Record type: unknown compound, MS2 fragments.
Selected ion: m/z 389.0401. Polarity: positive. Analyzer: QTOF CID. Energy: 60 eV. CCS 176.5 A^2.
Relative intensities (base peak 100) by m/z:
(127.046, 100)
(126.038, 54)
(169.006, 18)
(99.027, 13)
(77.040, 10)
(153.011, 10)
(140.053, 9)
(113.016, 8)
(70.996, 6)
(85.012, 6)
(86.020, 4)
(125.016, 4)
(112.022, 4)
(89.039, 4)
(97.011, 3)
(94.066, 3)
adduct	[M+H]+
formula	C15H17ClN2O4S2
smiles	Cc1nc(C)c(CCNS(=O)(=O)c2cc(C)c(Cl)c(C(=O)O)c2)s1
